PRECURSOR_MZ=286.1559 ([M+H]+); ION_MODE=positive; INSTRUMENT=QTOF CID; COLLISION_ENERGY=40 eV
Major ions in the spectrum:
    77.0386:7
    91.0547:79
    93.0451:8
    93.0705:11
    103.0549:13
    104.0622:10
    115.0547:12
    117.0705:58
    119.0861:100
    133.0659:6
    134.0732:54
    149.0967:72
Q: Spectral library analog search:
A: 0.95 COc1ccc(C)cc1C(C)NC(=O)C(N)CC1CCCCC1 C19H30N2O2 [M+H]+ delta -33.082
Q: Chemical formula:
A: C16H19N3O2
Q: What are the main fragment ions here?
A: 149.0967 C10H13O+; 119.0861 C9H11+; 91.0547 C7H7+
Q: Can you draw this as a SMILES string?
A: c1cc(OC)c(CCNC(=O)c2cnc(C)cn2)cc1C
